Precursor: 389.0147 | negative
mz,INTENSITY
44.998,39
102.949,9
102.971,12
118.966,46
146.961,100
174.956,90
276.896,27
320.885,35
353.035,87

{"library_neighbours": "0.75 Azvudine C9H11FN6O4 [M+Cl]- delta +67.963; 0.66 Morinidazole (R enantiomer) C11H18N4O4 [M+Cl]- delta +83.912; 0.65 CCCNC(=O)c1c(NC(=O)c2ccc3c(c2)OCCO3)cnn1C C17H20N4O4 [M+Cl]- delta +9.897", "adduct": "[M+Cl]-", "formula": "C15H15ClN2O4S", "smiles": "Cc1cccc(C)c1NC(=O)c1cc(S(N)(=O)=O)c(Cl)cc1O", "name": "Xipamide", "instrument": "Orbitrap ID-X, MSn scans merged into one pseudo-MS2", "collision_energy": "NCE 15/20/40/60 merged"}
